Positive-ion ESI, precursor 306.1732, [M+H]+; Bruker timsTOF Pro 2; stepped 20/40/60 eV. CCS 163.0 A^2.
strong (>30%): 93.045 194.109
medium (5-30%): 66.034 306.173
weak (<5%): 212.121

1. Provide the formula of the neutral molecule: C15H20FN5O
2. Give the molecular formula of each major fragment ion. 194.109 C10H13FN3+, 93.045 C5H5N2+, 66.034 C4H4N+
3. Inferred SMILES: CN(Cc1ccon1)CC1CC(F)CN1Cc1cncnc1
